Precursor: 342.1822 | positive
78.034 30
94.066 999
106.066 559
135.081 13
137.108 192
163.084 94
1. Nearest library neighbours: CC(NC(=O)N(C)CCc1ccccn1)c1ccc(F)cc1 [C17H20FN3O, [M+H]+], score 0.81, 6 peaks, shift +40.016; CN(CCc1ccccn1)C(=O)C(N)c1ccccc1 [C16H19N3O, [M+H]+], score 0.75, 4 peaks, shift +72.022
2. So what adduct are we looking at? [M+H]+
3. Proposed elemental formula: C19H23N3O3
4. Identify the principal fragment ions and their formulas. 137.108 C8H13N2+; 106.066 C7H8N+; 94.066 C6H8N+
5. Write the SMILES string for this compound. COc1cccc2c1OCC(NC(=O)N(C)CCc1ccccn1)C2
6. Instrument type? Bruker timsTOF Pro 2
7. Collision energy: 40 eV
8. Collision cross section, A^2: 184.4
